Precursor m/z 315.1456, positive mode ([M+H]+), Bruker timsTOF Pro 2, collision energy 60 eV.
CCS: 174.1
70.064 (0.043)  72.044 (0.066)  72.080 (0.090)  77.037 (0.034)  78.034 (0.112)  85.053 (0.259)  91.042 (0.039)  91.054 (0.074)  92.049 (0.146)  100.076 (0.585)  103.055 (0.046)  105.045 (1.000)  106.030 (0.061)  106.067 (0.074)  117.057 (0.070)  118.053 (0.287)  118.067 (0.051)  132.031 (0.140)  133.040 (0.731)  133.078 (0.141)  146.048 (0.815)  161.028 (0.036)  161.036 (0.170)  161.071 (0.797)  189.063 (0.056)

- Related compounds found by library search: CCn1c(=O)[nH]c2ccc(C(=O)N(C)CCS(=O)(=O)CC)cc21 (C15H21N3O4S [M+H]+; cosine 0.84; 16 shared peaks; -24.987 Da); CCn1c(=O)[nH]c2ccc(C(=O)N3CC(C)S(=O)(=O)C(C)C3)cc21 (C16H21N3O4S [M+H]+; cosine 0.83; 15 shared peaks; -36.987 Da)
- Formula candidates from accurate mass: C16H18N4O3 (+1.4 ppm), C9H15FN10O2 (+6.3 ppm), C12H14N10O (+9.9 ppm); 41 CHNOPSFCl formulas within 10 ppm
- Formula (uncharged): C16H18N4O3
- Give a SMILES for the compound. CCn1c(=O)[nH]c2ccc(C(=O)N3CC(=O)N(C)C4CC43)cc21
